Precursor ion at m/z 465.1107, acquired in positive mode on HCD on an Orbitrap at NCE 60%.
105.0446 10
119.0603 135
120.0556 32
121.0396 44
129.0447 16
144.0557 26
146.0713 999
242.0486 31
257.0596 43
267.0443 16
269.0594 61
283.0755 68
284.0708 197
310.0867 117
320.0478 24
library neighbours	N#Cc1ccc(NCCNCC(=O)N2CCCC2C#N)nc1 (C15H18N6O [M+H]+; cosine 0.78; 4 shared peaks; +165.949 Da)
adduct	[M+H]+
formula	C22H18Cl2N8
fragments	269.0594 C14H10ClN4+, 146.0713 C8H8N3+, 119.0603 C7H7N2+
rdbe	17
class	Diazines / Pyrimidines and pyrimidine derivatives
smiles	Cc1cnc(-c2cnc(NCCNc3ccc(C#N)cn3)nc2-c2ccc(Cl)cc2Cl)[nH]1
